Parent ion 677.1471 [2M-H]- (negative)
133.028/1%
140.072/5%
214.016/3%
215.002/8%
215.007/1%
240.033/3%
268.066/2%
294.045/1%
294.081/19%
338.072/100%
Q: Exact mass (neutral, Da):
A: 339.0777
Q: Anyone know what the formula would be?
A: C15H17NO6S
Q: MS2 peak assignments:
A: 338.072 C15H16NO6S-; 294.081 C14H16NO4S-; 214.016 C8H8NO4S-; 140.072 C7H10NO2-
Q: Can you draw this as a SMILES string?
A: O=C(O)C1CC2CCC1N2S(=O)(=O)c1cccc2c1OCCO2
Q: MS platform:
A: Bruker timsTOF Pro 2
Q: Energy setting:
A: 60 eV
Q: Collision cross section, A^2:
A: 242.0
